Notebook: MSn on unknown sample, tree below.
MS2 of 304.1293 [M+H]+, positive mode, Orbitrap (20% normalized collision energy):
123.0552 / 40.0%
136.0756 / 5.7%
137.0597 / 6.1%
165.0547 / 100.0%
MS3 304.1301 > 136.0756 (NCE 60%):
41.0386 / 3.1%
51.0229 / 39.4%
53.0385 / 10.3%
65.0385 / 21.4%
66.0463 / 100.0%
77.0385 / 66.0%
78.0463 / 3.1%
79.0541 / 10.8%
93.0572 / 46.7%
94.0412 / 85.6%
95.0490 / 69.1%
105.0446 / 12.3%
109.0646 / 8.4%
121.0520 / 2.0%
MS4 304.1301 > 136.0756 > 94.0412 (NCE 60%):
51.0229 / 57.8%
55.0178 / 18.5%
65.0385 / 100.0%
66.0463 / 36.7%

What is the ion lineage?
C15H18N3O4+ -(C7H8N2O3)-> C8H10NO+ -(C2H4N)-> C6H6O+
FORMULA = C15H17N3O4
SMILES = CCn1cc(C(=O)NC(C(=O)O)c2ccc(OC)cc2)cn1
